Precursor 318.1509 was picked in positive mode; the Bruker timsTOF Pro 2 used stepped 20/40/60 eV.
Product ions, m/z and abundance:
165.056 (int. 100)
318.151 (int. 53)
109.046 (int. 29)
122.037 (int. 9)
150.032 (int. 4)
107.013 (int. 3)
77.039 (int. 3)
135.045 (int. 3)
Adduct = [M+H]+
Formula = C18H20FNO3
Smiles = COc1ccc(C(=O)NC(C)Cc2ccccc2F)c(OC)c1
